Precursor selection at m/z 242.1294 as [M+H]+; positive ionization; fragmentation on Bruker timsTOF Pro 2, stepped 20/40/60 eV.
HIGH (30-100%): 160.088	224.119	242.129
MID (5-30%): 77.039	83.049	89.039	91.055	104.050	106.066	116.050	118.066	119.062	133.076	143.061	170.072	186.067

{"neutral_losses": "H2O (water) to 224.119", "formula": "C14H15N3O", "smiles": "n1c(NC(=O)C2CC2C)ccn1-c1ccccc1", "name": "2-methyl-N-(1-phenyl-1H-pyrazol-3-yl)cyclopropane-1-carboxamide"}
